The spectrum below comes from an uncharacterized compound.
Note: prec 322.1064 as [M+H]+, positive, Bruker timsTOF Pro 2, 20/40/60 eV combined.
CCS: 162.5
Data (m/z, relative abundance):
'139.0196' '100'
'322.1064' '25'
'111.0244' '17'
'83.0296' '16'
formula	C14H15F4NO3
smiles	COC1(C(F)(F)F)CCCN(C(=O)c2cccc(O)c2F)C1
